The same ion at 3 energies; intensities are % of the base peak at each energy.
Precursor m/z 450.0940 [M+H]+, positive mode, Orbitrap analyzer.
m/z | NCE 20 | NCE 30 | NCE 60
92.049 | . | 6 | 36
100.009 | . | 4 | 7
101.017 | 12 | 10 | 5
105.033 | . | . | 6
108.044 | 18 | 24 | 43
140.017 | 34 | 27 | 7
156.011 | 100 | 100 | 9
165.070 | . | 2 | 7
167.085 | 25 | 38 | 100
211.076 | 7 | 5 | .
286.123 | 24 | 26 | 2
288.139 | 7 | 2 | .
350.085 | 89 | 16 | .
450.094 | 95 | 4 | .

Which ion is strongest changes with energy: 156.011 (C6H6NO2S+) at the low end, 167.085 (C13H11+) at the high end.
{"fragments": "350.085 C20H16NO3S+, 286.123 C20H16NO+, 167.085 C13H11+, 156.011 C6H6NO2S+, 140.017 C6H6NOS+, 101.017 C3H5N2S+, 92.049 C6H6N+", "formula": "C23H19N3O3S2", "smiles": "O=C(Nc1ccc(S(=O)(=O)Nc2nccs2)cc1)C(c1ccccc1)c1ccccc1"}
